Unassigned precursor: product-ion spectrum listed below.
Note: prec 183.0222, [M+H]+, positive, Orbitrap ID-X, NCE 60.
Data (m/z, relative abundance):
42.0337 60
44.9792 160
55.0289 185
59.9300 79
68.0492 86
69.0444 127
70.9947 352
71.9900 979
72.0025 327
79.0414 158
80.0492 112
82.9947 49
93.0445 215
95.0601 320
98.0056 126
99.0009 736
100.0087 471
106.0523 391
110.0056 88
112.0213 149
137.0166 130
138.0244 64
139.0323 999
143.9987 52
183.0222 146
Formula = C7H6N2O2S
Smiles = Cc1csc2ncc(C(=O)O)n12
